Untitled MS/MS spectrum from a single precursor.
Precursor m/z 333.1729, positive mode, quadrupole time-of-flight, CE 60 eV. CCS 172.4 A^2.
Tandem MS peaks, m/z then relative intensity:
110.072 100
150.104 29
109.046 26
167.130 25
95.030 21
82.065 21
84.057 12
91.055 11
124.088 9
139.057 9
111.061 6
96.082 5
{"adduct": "[M+H]+", "neutral_mass": "332.1649", "precursor_ion": "C17H22FN4O2+", "fragments": "139.057 C8H8FO+, 109.046 C7H6F+, 95.030 C6H4F+, 84.057 C3H6N3+, 82.065 C5H8N+", "diagnostic_ions": "109.046 = fluorobenzyl", "formula": "C17H21FN4O2", "rdbe": "9", "groups": "amide; benzene ring; piperidine; aryl fluoride", "smiles": "CC(Oc1cccc(F)c1)C(=O)N1CCC(c2nncn2C)CC1"}
